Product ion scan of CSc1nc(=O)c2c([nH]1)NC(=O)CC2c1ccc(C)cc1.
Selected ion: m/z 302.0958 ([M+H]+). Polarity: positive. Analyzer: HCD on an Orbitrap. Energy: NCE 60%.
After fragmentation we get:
52.0180:2% <C3H2N+>
56.0493:3%
64.0180:6%
74.0056:20%
81.0445:2%
94.0285:52%
95.0237:2% <C4H3N2O+>
107.0237:2%
109.0394:21%
112.0391:14%
115.0541:3% <C9H7+>
119.0238:8%
120.0078:79%
134.0347:14% <C6H4N3O+>
137.0344:37%
162.0296:100% <C7H4N3O2+>
167.0273:16% <C7H7N2OS+>
170.0600:3%
182.0383:13% <C7H8N3OS+>
210.0332:27% <C8H8N3O2S+>
